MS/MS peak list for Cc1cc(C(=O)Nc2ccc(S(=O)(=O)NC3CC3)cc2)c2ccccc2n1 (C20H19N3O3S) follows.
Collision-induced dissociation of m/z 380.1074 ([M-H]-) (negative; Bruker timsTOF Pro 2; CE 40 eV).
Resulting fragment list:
{"masses": [117.0225, 118.0300, 142.0668, 181.9914, 194.0279, 237.0350, 260.0961, 276.0912, 380.1084], "heights": [4, 2, 18, 5, 2, 10, 100, 5, 5], "ion": ["C7H3NO-", "C7H4NO-", "C10H8N-", "C7H4NO3S-", "C9H8NO2S-", "", "C17H12N2O-", "", "C20H18N3O3S-"]}
CCS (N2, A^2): 197.8
